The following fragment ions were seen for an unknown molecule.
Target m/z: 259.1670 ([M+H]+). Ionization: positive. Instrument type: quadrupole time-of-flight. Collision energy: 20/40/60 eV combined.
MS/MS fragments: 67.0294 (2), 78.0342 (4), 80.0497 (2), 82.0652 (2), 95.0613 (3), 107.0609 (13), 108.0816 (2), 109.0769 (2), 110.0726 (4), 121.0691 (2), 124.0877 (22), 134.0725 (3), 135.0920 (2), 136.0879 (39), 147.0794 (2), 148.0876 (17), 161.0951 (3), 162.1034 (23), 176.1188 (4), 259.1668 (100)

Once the [M+H]+ adduct is accounted for, M = 259.1670 - 1.0073 = 258.1597 Da.
For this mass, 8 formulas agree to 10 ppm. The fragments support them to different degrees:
C13H18N6 +1.7 ppm, 98%
C10H19FN6O -2.8 ppm, 69%
C12H22N2O4 +6.8 ppm, 52%
C17H22O2 -8.7 ppm, 74%
For C13H18N6, m/z 107.0609 corresponds to C6H7N2+; C17H22O2 offers no such fragment.
Note: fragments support C13H18N6 best. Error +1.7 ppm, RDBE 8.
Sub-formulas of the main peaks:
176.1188 C10H14N3+, loss of C3H5N3
162.1034 C9H12N3+, loss of C4H7N3
148.0876 C8H10N3+, loss of C5H9N3
136.0879 C7H10N3+, loss of C6H9N3
124.0877 C6H10N3+, loss of C7H9N3
110.0726 C5H8N3+, loss of C8H11N3
107.0609 C6H7N2+, loss of C7H12N4
Substructure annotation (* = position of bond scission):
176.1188 *CCC(C*)Nc1nc(C)cc(C)n1
136.0879 *C1CCc2nc(C)nn2C1
124.0877 *Nc1nc(C)cc(C)n1
107.0609 *c1nc(C)cc(C)n1
The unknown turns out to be 4,6-dimethyl-N-{2-methyl-5H,6H,7H,8H-[1,2,4]triazolo[1,5-a]pyridin-6-yl}pyrimidin-2-amine; its formula is C13H18N6 and its SMILES is Cc1cc(C)nc(NC2CCc3nc(C)nn3C2)n1.
